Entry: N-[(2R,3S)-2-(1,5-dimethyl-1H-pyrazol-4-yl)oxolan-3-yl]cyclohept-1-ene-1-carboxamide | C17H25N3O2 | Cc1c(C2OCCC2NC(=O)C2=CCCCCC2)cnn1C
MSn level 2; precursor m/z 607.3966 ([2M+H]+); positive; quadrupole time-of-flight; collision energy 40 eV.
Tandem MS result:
 Product m/z    abundance
=========================
      95.087            3
     123.081           37
     164.118           12
     165.102            3
     182.130            8
     182.133            8
     208.134           47
     209.144            3
     304.203          100
